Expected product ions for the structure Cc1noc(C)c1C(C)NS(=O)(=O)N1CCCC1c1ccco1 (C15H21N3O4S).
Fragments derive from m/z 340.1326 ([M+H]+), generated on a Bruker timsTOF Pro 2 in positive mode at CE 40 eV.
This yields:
>30%: 82.0655, 124.0639, 124.0767, 136.0764, 203.0491 | 5-30%: 68.0498, 70.0657, 93.0705, 95.0498, 103.0550, 109.0406, 117.0247, 121.0655, 134.0279, 149.0388, 175.0546
